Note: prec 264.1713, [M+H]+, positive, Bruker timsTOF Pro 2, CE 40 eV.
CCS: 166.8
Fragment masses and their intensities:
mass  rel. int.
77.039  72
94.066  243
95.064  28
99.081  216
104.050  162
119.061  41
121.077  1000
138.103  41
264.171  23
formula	C14H21N3O2
groups	amide; imidazole
smiles	CC1(C(=O)NC2CCc3[nH]cnc3C2)CCCOC1
